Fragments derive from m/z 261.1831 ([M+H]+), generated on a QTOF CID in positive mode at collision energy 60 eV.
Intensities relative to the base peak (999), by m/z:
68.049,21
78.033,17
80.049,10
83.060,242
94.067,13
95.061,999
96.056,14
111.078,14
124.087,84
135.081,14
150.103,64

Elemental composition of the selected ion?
C13H21N6+
Determine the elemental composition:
C13H20N6
Does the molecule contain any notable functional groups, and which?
secondary amine, imidazole
SMILES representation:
CCc1nc2n(n1)CC(NCc1cncn1C)CC2
